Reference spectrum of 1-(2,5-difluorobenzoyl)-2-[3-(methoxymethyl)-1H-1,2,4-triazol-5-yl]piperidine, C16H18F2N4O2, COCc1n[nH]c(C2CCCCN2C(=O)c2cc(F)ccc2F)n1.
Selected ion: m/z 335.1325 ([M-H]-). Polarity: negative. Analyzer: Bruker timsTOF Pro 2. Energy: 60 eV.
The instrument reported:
strong (>30%): 93.014
medium (5-30%): 113.020 135.036 214.041 73.009 188.026 161.052 151.075
weak (<5%): 160.032 187.032 173.052 201.047
